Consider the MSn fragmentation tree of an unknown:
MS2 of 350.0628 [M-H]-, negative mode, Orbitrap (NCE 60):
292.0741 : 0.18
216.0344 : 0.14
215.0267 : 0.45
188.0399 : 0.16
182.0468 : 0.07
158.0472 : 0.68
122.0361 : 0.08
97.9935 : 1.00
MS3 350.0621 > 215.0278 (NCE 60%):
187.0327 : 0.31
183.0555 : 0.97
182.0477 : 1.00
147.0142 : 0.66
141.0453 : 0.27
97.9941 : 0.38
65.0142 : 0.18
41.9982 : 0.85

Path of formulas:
C15H16N3O3S2- -(C4H9NO2S)-> C11H7N2OS-
Anyone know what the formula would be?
C15H17N3O3S2
Annotated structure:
Cc1ccc(C(=O)Nc2nccs2)cc1S(=O)(=O)N1CCCC1
